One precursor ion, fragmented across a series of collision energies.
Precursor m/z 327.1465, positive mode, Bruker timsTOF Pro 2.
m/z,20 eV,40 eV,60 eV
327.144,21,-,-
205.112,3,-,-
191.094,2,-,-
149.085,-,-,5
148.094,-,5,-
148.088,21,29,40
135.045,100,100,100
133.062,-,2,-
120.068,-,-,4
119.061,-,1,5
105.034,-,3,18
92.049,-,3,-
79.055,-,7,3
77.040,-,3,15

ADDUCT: [M+H]+
FRAGMENTS: 148.088 C8H10N3+, 135.045 C8H7O2+, 105.034 C7H5O+, 77.040 C6H5+
FORMULA: C17H18N4O3
SMILES: O=C(CN1CCc2cncnc2C1)NCc1ccc2c(c1)OCO2
